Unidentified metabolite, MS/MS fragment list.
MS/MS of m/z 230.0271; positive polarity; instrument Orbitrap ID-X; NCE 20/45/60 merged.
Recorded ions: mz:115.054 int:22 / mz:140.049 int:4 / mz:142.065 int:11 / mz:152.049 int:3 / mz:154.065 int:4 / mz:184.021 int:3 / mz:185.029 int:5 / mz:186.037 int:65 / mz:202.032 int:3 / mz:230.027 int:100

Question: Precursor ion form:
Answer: [M+H]+
Question: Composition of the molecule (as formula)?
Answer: C12H7NO2S
Question: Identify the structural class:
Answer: Quinolines and derivatives
Question: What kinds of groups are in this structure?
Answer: carboxylic acid; benzene ring; pyridine; thiophene
Question: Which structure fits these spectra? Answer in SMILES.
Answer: O=C(O)c1cc2cc3ccccc3nc2s1
Question: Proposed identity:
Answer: Thieno[2,3-b]quinoline-2-carboxylic acid
